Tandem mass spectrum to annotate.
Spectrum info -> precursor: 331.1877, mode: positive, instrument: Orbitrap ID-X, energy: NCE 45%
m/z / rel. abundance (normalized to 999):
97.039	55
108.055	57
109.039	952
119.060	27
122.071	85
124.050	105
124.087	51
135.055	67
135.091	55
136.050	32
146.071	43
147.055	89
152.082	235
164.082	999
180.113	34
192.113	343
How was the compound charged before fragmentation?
[M+H]+
For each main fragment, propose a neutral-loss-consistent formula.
192.113 C10H14N3O+, 164.082 C8H10N3O+, 109.039 C5H5N2O+
Annotate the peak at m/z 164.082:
C8H10N3O+
Deduce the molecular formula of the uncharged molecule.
C16H22N6O2
What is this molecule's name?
N~5~-[1-(3-ETHOXY-2-PYRAZINYL)TETRAHYDRO-1H-PYRROL-3-YL]-N~5~,1-DIMETHYL-1H-PYRAZOLE-5-CARBOXAMIDE
In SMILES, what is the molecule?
CCOc1nccnc1N1CCC(N(C)C(=O)c2ccnn2C)C1
